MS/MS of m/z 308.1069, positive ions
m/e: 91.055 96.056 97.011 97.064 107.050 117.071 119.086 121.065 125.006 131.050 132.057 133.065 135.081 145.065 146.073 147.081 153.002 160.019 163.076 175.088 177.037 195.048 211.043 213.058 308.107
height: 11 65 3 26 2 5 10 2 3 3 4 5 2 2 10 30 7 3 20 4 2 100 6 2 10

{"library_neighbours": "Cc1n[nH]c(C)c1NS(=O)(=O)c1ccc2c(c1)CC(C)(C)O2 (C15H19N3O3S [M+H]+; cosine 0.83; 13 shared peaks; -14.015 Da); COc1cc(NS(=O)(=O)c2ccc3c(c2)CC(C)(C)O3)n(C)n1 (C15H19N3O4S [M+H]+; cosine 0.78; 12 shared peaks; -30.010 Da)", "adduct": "[M+H]+", "candidate_formulas": "C14H17N3O3S (+1.8 ppm), C9H12F3N7O2 (-2.7 ppm), C10H21F3NO2PS (+4.4 ppm), C14H17F4NS (-7.0 ppm); 46 CHNOPSFCl formulas within 10 ppm", "formula": "C14H17N3O3S", "diagnostic_ions": "91.055 = benzyl/tropylium", "smiles": "Cc1n[nH]cc1NS(=O)(=O)c1ccc2c(c1)CC(C)(C)O2", "instrument": "Bruker timsTOF Pro 2", "collision_energy": "40 eV", "ccs": "181.9"}
